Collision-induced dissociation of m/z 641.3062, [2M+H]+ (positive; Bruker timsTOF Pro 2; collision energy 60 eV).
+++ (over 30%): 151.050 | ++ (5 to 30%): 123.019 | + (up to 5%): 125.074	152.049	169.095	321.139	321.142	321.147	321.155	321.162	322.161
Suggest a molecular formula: C15H20N4O4
Which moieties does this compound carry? amide; pyrrolidine; pyrazole
Write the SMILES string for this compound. NC(=O)C12CCOCC1CN(C(=O)c1cnn3c1OCCC3)C2
